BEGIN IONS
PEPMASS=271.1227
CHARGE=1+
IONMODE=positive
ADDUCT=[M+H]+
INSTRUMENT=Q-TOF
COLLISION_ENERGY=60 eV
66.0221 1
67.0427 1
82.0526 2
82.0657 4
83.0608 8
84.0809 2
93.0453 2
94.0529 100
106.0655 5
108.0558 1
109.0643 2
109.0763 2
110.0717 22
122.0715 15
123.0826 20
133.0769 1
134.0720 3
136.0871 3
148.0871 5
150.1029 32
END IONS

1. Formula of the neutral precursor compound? C11H18N4O2S
2. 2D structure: Cc1cc(NCC2CCN(S(C)(=O)=O)C2)ncn1
